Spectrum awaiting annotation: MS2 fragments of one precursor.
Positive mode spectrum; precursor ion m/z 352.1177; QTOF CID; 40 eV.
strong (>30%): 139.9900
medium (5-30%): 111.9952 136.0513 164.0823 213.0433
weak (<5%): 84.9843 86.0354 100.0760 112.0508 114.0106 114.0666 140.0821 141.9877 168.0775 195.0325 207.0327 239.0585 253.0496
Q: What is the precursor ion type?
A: [M+H]+
Q: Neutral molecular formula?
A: C15H18ClN5O3
Q: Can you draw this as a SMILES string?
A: CCn1c(C2CC(OC)CN2C(=O)c2ccncc2Cl)n[nH]c1=O
